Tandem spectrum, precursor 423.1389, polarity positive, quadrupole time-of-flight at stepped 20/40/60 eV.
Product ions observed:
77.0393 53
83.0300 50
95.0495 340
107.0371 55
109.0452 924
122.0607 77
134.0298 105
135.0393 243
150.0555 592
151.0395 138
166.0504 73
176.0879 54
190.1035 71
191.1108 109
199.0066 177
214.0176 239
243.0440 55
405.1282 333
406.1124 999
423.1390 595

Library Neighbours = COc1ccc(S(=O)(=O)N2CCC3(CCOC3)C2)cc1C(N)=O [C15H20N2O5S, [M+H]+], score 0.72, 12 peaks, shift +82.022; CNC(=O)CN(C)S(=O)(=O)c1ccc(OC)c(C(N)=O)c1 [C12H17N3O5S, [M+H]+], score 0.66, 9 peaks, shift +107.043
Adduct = [M+H]+
Neutral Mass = 422.1312
Candidate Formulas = C28H19FO3 (-0.5 ppm), C20H23FN2O5S (+1.1 ppm), C11H24ClFN6O8 (-2.8 ppm), C18H23ClN6O2S (+5.8 ppm); 220 CHNOPSFCl formulas within 10 ppm
Formula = C20H23FN2O5S
Precursor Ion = C20H24FN2O5S+
Name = 5-({3-[(4-fluorophenyl)methyl]-3-(hydroxymethyl)pyrrolidin-1-yl}sulfonyl)-2-methoxybenzamide
Smiles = COc1ccc(S(=O)(=O)N2CCC(CO)(Cc3ccc(F)cc3)C2)cc1C(N)=O
